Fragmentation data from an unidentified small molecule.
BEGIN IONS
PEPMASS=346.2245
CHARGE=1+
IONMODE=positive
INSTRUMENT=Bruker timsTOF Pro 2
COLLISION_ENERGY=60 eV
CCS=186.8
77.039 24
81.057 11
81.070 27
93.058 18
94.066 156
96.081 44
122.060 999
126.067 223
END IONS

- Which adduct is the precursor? [M+H]+
- Which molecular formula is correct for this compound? C18H27N5O2
- Please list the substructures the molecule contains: amide
- Structure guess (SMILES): Cc1ccc(C(=O)NC2CCCCC2Cc2nn(C)c(=O)n2C)n1C
